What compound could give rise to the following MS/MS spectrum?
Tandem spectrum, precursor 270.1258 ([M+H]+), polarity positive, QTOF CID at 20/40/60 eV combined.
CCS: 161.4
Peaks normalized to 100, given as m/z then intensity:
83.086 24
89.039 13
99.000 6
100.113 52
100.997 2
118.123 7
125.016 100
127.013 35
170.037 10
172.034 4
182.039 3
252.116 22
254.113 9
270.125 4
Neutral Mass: 269.1183
Precursor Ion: C14H21ClNO2+
Fragments: 252.116 C14H19ClNO+, 125.016 C7H6Cl+, 100.113 C6H14N+, 89.039 C7H5+, 83.086 C6H11+
Neutral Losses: H2O (water) to 252.116
Diagnostic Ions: 125.016 = chlorobenzyl
Formula: C14H20ClNO2
Rdbe: 5
Groups: amide; alcohol; benzene ring; aryl chloride
Smiles: CC(C)CC(O)CNC(=O)Cc1ccccc1Cl
